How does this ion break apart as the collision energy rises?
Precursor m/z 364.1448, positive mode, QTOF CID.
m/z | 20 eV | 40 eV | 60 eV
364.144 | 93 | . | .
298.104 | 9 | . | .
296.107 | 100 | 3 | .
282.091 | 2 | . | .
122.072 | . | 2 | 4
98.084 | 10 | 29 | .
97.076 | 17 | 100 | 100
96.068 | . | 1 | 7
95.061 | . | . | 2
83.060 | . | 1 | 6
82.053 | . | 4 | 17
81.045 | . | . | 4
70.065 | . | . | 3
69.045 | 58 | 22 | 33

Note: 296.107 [C13H18N3O3S+] is the top peak at low CE, replaced by 97.076 [C5H9N2+] once the energy is high.
- Which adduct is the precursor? [M+H]+
- Note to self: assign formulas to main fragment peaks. 296.107 C13H18N3O3S+, 98.084 C5H10N2+, 97.076 C5H9N2+, 82.053 C4H6N2+, 69.045 C3H5N2+
- Determine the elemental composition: C16H21N5O3S
- Which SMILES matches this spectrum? CNC(=O)c1ccc(S(=O)(=O)N2CCN(C)C(c3ncc[nH]3)C2)cc1
